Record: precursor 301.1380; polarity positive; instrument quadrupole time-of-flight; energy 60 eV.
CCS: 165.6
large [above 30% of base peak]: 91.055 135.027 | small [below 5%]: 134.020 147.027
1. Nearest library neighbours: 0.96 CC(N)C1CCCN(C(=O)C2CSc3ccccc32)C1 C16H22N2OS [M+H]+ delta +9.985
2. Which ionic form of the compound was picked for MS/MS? [M+H]+
3. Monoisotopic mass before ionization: 300.1296
4. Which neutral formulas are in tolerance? C14H18F6 (-1.8 ppm), C15H25O2PS (-1.9 ppm), C17H20N2OS (+3.6 ppm), C18H21O2P (+9.4 ppm); 36 CHNOPSFCl formulas within 10 ppm
5. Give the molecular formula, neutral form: C17H20N2OS
6. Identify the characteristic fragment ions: 91.055 = benzyl/tropylium
7. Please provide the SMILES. CC(C1CC1)N(CCC#N)C(=O)C1CSc2ccccc21
